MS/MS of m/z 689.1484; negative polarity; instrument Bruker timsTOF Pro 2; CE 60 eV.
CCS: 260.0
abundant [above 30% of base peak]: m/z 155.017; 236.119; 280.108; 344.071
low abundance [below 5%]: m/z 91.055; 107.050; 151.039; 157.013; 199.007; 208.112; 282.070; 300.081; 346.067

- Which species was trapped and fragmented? [2M-H]-
- Write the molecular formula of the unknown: C16H15N3O4S
- Precursor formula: C32H29N6O8S2-
- Output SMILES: Cc1cc(S(=O)(=O)Nc2ccc3c(C)n[nH]c3c2)ccc1C(=O)O
